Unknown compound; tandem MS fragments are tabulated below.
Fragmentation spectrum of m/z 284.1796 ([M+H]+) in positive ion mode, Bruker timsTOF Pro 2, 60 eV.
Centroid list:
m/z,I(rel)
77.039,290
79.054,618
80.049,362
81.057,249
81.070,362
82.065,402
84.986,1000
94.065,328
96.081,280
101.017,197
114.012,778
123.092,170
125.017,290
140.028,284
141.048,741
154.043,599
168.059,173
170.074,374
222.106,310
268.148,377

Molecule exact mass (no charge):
283.1718
Precursor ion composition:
C14H26N3OS+
Assign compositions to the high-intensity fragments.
141.048 C6H9N2S+, 114.012 C3H4N3S+, 84.986 C2HN2S+
Fragment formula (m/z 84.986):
C2HN2S+
Mass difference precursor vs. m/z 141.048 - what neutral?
C8H17NO
Best-fit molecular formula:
C14H25N3OS
Anyone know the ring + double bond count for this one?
4
Functional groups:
aniline nitrogen; piperidine
Identify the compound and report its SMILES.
C1CN(c2nnc(C(C)(C)C)s2)CCC1COCC
